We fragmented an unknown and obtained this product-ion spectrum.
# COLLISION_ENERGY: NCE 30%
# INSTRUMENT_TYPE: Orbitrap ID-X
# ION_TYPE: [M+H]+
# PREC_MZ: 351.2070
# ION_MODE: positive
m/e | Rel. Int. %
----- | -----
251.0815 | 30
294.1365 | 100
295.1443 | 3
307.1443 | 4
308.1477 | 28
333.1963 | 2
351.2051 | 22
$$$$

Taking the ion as [M+H]+, the neutral mass is 351.2070 - 1.0073 = 350.1997 Da.
Formula: C22H26N2O2, +0.8 ppm, RDBE 11 (one of 17 candidates at 5 ppm).
My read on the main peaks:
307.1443 C19H19N2O2+, loss of C3H8
295.1443 C18H19N2O2+, loss of butene (C4H8)
294.1365 C18H18N2O2+, loss of C4H9
251.0815 C15H11N2O2+, loss of C7H16
Class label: Anthracenes / Anthraquinones
Hit: Solvent blue 35, C22H26N2O2, O=C1c2ccccc2C(=O)c2c(NCCCC)ccc(NCCCC)c21
